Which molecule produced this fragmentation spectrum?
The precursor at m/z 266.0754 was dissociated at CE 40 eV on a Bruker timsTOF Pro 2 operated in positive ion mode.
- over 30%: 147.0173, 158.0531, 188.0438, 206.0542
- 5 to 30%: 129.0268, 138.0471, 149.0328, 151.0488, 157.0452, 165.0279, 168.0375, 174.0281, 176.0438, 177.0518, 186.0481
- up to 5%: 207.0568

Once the [M+H]+ adduct is accounted for, M = 266.0754 - 1.0073 = 265.0681 Da.
Taking C9H10F3N3O3 from the 24 candidates at 10 ppm (+2.6 ppm error, RDBE 5).
Given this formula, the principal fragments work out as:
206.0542 C7H7F3N3O+, loss of C2H4O2
188.0438 C7H5F3N3+, loss of C2H6O3
176.0438 C6H5F3N3+, loss of C3H6O3
174.0281 C6H3F3N3+, loss of C3H8O3
149.0328 C5H4F3N2+, loss of C4H7NO3
147.0173 C5H2F3N2+, loss of C4H9NO3
The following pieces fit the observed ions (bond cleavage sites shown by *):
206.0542 *C(CO)Nc1nccc(C(F)(F)F)n1
188.0438 *CC(*)Nc1nccc(C(F)(F)F)n1
176.0438 *C(*)Nc1nccc(C(F)(F)F)n1
174.0281 *C(*)Nc1nccc(C(F)(F)F)n1
The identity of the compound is COC(=O)C(CO)Nc1nccc(C(F)(F)F)n1, formula C9H10F3N3O3.
